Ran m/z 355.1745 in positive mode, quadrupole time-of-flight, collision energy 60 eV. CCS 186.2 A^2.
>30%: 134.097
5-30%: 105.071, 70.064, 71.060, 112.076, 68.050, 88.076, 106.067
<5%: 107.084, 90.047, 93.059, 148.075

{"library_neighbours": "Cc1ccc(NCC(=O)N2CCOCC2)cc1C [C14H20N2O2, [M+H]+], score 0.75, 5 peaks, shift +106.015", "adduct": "[M+Na]+", "formula": "C17H24N4O3", "rdbe": "8", "smiles": "COCCN(CC(=O)Nc1cccc(C)c1C)Cc1nc(C)no1"}
